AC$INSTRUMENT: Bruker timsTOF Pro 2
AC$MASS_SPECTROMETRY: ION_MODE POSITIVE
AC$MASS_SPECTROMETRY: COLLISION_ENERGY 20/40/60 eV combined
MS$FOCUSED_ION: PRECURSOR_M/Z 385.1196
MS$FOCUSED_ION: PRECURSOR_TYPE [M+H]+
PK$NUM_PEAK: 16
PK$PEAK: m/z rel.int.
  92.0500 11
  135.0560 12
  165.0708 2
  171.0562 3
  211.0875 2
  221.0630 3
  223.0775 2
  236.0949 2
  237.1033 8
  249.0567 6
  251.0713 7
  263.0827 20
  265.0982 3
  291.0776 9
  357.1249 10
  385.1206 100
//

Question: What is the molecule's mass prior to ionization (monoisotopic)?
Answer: 384.1110
Question: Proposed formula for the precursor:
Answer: C23H17N2O4+
Question: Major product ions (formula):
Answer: 357.1249 C22H17N2O3+; 291.0776 C17H11N2O3+; 263.0827 C16H11N2O2+; 135.0560 C7H7N2O+; 92.0500 C6H6N+
Question: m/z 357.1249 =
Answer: C22H17N2O3+
Question: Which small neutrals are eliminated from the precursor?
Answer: CO (carbon monoxide) to 357.1249
Question: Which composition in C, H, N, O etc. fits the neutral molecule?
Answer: C23H16N2O4
Question: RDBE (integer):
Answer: 17
Question: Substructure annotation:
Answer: lactam; phenol; benzene ring; pyridine
Question: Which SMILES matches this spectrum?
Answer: Cc1ccc(N2C(=O)c3oc4ccccc4c(=O)c3C2c2cccc(O)c2)nc1
Question: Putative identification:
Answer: 1-(3-hydroxyphenyl)-2-(5-methylpyridin-2-yl)-1H,2H,3H,9H-chromeno[2,3-c]pyrrole-3,9-dione
